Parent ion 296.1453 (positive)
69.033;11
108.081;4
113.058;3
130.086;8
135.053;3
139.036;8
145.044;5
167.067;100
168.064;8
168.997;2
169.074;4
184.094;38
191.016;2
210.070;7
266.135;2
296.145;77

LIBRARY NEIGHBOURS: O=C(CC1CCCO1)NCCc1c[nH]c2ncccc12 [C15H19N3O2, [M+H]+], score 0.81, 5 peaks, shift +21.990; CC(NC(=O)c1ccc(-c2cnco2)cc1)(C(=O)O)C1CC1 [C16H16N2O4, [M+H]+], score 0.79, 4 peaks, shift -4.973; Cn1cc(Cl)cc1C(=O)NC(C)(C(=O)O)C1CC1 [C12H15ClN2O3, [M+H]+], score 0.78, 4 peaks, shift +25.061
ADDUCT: [M+H]+
FORMULA: C16H19F2NO2
RDBE: 7
SMILES: O=C(CC1CCOC1)NC(c1cc(F)ccc1F)C1CC1
INSTRUMENT: Bruker timsTOF Pro 2
COLLISION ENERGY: 20 eV
CCS: 167.5
